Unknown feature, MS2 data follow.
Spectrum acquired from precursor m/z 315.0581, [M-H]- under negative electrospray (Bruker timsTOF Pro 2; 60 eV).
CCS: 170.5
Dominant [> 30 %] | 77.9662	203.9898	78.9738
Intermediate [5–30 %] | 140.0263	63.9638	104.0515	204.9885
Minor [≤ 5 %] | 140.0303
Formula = C13H17ClN2O3S
Rdbe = 6
Smiles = c1ccc(S(=O)(=O)NCC2(C)CCC(=O)N2)c(C)c1Cl
